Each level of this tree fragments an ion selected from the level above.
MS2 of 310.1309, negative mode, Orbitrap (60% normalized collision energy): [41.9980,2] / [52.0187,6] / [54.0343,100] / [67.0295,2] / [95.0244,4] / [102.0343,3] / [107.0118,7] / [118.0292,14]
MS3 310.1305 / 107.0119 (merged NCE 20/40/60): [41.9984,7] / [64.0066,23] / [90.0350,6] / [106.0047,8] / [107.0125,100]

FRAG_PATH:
C16H16N5O2-, minus C12H15N2O gives C4HN3O-
Q: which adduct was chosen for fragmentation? [M-H]-
What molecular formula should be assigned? C16H17N5O2
Putative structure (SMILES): COc1ccc(-c2cc(C(=O)Nc3cnn(C)c3)n(C)n2)cc1
Name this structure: 3-(4-methoxyphenyl)-1-methyl-N-(1-methyl-1H-pyrazol-4-yl)-1H-pyrazole-5-carboxamide
